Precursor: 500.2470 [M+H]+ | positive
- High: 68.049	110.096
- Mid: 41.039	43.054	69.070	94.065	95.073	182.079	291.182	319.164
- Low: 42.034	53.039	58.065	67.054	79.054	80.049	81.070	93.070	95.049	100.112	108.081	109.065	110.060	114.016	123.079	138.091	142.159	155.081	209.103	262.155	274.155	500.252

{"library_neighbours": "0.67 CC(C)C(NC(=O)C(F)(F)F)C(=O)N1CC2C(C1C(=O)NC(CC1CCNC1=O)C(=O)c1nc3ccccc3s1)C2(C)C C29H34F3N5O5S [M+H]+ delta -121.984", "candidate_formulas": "C26H31F2N5O3 (+0.5 ppm), C23H32F3N5O4 (-1.8 ppm), C21H40ClF2N5S2 (+3.1 ppm); 94 CHNOPSFCl formulas within 5 ppm", "formula": "C23H32F3N5O4", "fragments": "182.079 C7H11F3NO+; 110.096 C7H12N+; 100.112 C6H14N+; 94.065 C6H8N+; 69.070 C5H9+; 68.049 C4H6N+; 43.054 C3H7+; 41.039 C3H5+", "smiles": "CC(C)(C)C(NC(=O)C(F)(F)F)C(=O)N1CC2C(C1C(=O)NC(C#N)CC1CCNC1=O)C2(C)C", "name": "Nirmatrelvir", "instrument": "Orbitrap ID-X, MSn scans merged into one pseudo-MS2", "collision_energy": "stepped or merged NCE 20/30/40/60"}
